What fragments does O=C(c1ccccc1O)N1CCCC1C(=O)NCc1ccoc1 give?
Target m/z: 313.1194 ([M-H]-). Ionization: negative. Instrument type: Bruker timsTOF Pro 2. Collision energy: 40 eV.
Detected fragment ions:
质荷比,相对强度,归属
93.0350,12,C6H5O-
96.0456,26,C5H6NO-
113.0719,57,C5H9N2O-
114.0559,100,
121.0288,8,C7H5O2-
190.0872,17,C11H12NO2-
193.0986,80,C10H13N2O2-
216.0669,25,C12H10NO3-
CCS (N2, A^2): 172.7
